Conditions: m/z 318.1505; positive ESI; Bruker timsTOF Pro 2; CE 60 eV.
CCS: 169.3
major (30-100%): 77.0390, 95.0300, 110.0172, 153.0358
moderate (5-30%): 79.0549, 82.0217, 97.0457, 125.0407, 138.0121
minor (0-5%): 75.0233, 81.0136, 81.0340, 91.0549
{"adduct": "[M+H]+", "formula": "C18H20FNO3", "groups": "amide; methoxy; benzene ring; furan; aryl fluoride", "smiles": "COc1ccc(C(=O)N2CCCCCC2c2ccco2)c(F)c1"}
